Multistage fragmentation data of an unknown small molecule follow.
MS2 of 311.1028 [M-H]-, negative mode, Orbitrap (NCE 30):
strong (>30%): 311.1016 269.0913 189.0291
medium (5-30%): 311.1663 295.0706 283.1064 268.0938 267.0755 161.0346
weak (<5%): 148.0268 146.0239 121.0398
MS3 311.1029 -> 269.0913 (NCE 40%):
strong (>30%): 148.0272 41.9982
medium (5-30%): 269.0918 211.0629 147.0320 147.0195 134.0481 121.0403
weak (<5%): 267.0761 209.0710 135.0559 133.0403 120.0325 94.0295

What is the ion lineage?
C17H15N2O4- -(C2H2O)-> C15H13N2O3-
Formula	C17H16N2O4
Smiles	COc1c(C)cccc1C(=O)Nc1ccc2c(c1)NC(=O)CO2
